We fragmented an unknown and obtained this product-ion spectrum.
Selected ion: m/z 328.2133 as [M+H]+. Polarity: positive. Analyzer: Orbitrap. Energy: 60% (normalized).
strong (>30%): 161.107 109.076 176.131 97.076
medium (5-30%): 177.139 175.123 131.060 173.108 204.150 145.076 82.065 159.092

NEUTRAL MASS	327.2059
PRECURSOR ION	C18H26N5O+
FRAGMENTS	176.131 C11H16N2+, 161.107 C10H13N2+, 109.076 C6H9N2+
FORMULA	C18H25N5O
RDBE	9
GROUPS	amide; aniline nitrogen; benzene ring; pyrazole
SMILES	CCN(CC)c1ccc(C=NNC(=O)Cn2nc(C)cc2C)cc1
